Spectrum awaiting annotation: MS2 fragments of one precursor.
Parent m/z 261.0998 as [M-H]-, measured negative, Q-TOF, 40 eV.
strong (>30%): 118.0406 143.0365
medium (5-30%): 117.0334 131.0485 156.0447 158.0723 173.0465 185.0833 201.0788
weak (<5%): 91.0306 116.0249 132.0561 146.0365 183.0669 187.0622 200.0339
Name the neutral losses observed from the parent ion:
C3H6O2 (C3H6O2 (methyl acetate or propionic acid)) to 187.0622, C4H8O2 (C4H8O2) to 173.0465
What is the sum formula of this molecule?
C12H14N4O3
Identify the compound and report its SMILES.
O(C)C(=O)C(CC)NC(=O)c1ccnc2[nH]cnc12
